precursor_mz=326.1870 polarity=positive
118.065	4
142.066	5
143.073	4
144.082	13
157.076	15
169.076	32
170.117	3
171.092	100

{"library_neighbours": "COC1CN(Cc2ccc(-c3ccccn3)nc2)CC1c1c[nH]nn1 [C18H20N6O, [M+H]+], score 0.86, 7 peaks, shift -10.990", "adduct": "[M+H]+", "formula": "C19H23N3O2", "precursor_ion": "C19H24N3O2+", "fragments": "171.092 C11H11N2+, 169.076 C11H9N2+, 157.076 C10H9N2+", "smiles": "O=C(O)CCC1CCN(Cc2ccc(-c3ccccn3)nc2)CC1", "instrument": "Bruker timsTOF Pro 2", "collision_energy": "40 eV", "ccs": "187.4"}
